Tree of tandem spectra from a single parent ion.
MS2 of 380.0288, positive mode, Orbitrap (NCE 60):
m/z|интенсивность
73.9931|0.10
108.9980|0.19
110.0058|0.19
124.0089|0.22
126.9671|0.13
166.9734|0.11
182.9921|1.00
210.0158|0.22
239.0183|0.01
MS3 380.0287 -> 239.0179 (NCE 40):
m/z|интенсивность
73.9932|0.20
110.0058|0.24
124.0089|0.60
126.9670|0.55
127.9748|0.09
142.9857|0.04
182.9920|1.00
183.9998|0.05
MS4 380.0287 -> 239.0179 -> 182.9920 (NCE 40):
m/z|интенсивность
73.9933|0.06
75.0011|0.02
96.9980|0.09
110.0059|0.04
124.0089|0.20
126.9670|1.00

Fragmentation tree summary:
C16H15ClN3O2S2+ -(C7H6ClO)-> C9H9N3OS2+ -(C3H4O)-> C6H5N3S2+
{"adduct": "[M+H]+", "formula": "C16H14ClN3O2S2", "smiles": "Cc1cc(Cl)ccc1OC(C)C(=O)Nc1nnc(-c2cccs2)s1"}
